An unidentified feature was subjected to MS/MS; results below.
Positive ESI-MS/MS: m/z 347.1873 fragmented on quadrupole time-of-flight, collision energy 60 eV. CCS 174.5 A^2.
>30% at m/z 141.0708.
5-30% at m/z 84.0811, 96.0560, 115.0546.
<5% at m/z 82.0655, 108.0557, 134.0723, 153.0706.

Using [M+H]+, the arithmetic 347.1873 - 1.0073 gives 346.1800 Da for M.
Formula: C21H22N4O, +1.9 ppm, RDBE 13 (one of 45 candidates at 10 ppm).
Breaking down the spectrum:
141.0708 C11H9+, loss of C10H14N4O
96.0560 C4H6N3+, loss of C17H17NO
84.0811 C5H10N+, loss of C16H13N3O; tetrahydropyridinium (piperidine type)
Here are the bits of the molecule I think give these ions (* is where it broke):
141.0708 *Cc1cccc2ccccc12
96.0560 *Nc1cccnn1
84.0811 *C1CCN(*)CC1
Compound: 2-(naphthalen-1-yl)-1-{4-[(pyridazin-3-yl)amino]piperidin-1-yl}ethan-1-one. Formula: C21H22N4O. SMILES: O=C(Cc1cccc2ccccc12)N1CCC(Nc2cccnn2)CC1.
